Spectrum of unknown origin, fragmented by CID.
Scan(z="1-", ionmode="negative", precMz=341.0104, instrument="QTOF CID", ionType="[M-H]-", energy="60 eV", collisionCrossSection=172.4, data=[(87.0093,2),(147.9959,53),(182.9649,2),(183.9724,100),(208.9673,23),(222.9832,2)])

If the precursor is [M-H]-, then M = 341.0104 + 1.0073 = 342.0177 Da.
Accurate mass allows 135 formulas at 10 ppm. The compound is C14H12Cl2N2O4 (+0.8 ppm, 9 rings plus double bonds).
Assign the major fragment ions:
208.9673 C9H3Cl2N2-, loss of C5H8O4
183.9724 C8H4Cl2N-, loss of C6H7NO4
147.9959 C8H3ClN-, loss of C6H8ClNO4
Each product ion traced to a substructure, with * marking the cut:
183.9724 *c1[nH]c2ccc(Cl)cc2c1Cl
The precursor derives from 4-(3,5-dichloro-1H-indole-2-carbonyl)morpholine-2-carboxylic acid (C14H12Cl2N2O4), SMILES O=C(O)C1CN(C(=O)c2[nH]c3ccc(Cl)cc3c2Cl)CCO1.
